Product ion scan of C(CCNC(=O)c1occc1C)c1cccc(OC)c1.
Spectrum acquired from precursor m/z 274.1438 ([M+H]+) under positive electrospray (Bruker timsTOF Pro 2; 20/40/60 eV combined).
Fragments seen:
109.029[100] "C6H5O2+"
274.145[11] "C16H20NO3+"
121.066[9] "C8H9O+"
91.055[6] "C7H7+"
192.103[5] "C11H14NO2+"
174.092[2] "C11H12NO+"
81.035[2] "C5H5O+"
